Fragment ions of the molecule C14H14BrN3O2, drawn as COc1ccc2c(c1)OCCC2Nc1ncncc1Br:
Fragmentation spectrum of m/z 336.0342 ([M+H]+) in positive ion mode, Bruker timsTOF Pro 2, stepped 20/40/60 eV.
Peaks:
major (above 30% of base peak): 173.966, 163.076
moderate (5-30%): 135.081, 105.071, 146.956, 103.055
minor (below 5%): 95.048
CCS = 172.1
